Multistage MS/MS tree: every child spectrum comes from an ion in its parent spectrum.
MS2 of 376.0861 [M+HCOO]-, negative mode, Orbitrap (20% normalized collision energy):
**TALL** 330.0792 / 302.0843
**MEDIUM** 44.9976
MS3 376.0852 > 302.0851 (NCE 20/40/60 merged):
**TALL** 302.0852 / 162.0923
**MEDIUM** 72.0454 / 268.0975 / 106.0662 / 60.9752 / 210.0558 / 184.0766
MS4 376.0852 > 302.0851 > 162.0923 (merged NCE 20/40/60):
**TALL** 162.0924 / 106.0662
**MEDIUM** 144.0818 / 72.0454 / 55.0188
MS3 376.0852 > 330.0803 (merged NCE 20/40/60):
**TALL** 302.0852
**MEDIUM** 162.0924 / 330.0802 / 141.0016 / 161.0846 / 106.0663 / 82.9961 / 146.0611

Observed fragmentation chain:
C18H18NO6S- -(C2H2O3)-> C16H16NO3S- -(C6H4O2S)-> C10H12NO-
C18H18NO6S- -(CH2O2)-> C17H16NO4S-
Question: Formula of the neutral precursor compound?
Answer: C17H17NO4S
Question: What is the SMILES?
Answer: N(C(=O)CC)c1cc(C(=O)OCC(=O)c2cccs2)ccc1C
